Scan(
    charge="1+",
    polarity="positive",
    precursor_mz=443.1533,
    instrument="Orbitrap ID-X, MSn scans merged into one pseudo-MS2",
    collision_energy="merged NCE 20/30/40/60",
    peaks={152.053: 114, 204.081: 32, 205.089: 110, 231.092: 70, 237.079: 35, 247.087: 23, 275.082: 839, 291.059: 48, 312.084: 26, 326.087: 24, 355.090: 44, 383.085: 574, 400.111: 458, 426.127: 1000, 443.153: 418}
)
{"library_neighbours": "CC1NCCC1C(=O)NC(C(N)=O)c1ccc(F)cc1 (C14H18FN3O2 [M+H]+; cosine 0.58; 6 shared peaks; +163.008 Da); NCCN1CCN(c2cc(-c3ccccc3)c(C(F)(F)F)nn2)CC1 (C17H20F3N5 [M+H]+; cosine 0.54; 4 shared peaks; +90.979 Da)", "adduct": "[M+H]+", "neutral_mass": "442.1463", "formula": "C25H22N4O2S", "smiles": "CN1CCc2c(sc(NC(=O)c3cc(-c4ccccc4)nc4ccccc34)c2C(N)=O)C1"}
